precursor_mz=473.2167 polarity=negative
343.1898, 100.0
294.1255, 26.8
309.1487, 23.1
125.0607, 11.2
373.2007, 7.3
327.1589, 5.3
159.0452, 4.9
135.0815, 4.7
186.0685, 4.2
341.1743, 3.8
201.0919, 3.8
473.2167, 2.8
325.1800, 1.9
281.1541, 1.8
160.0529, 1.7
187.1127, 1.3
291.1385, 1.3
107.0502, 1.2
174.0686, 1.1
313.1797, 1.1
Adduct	[M-H]-
Formula	C26H34O8
Precursor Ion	C26H33O8-
Name	Methylprednisolone hemisuccinate
Smiles	CC1CC2C(C(O)CC3(C)C2CCC3(O)C(=O)COC(=O)CCC(=O)O)C2(C)C=CC(=O)C=C12
Instrument	Orbitrap ID-X, MSn scans merged into one pseudo-MS2
Collision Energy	stepped or merged NCE 15/20/40/60
